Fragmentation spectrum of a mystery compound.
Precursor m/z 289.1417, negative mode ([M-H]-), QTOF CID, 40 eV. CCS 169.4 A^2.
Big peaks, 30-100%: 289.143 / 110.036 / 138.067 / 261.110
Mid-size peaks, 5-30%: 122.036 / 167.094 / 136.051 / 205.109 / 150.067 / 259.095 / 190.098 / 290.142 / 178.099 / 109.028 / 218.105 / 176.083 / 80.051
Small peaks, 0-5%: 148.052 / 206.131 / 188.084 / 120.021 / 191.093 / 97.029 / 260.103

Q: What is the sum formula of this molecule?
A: C13H18N6O2
Q: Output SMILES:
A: C1(c2nc(=O)[nH][nH]2)CCCN(c2cc(OCC)ncn2)C1
